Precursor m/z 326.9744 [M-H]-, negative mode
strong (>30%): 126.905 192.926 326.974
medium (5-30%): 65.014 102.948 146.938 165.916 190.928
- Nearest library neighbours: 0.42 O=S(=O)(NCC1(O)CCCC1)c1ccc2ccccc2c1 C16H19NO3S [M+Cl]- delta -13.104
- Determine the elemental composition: C10H9IN4O
- What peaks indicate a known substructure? 126.905 = iodide
- Which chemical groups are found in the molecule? amide, pyridine, pyrazole
- Top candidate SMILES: O=C(NCc1ccccn1)c1[nH]ncc1I
- Instrument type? Orbitrap ID-X
- CE: NCE 20/30/60 merged
